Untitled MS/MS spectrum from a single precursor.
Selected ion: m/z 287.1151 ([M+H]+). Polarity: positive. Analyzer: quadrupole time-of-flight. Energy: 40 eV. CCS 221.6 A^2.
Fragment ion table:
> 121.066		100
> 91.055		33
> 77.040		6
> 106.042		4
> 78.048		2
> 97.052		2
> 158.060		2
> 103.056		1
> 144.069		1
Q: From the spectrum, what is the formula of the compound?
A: C14H14N4O3
Q: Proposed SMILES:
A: COc1cccc(Cc2nc(Cc3noc(C)n3)no2)c1
Q: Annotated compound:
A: 5-[(3-methoxyphenyl)methyl]-3-[(5-methyl-1,2,4-oxadiazol-3-yl)methyl]-1,2,4-oxadiazole
